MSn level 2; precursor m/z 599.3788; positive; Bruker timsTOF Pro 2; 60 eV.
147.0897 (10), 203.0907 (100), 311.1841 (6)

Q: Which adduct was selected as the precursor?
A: [2M+Na]+
Q: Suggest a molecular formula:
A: C16H24N4O
Q: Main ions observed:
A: 311.1841 C16H24N4NaO+, 203.0907 C8H12N4NaO+
Q: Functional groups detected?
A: amide
Q: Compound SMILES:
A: Cc1c(C(=O)N2CC(C3CC3)C2C2CC2)nnn1C(C)C
